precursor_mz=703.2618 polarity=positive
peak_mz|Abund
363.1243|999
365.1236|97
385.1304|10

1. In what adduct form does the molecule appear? [2M+Na]+
2. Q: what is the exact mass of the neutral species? 340.1358
3. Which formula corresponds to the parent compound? C18H20N4OS
4. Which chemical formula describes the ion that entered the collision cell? C36H40N8NaO2S2+
5. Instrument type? Bruker timsTOF Pro 2
6. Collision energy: 60 eV
7. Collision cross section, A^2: 261.9
